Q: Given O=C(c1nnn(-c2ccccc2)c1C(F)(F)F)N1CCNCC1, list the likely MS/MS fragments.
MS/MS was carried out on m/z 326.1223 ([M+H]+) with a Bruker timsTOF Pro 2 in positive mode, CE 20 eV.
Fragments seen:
- <5%: 175.067 186.053
- 5-30%: 85.077 [C4H9N2+] 87.092 [C4H11N2+] 113.071 [C5H9N2O+] 194.042 195.074 214.048 283.080 [C12H10F3N4O+]
- >30%: 212.032 326.123 [C14H15F3N5O+]
Ion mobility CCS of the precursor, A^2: 174.8
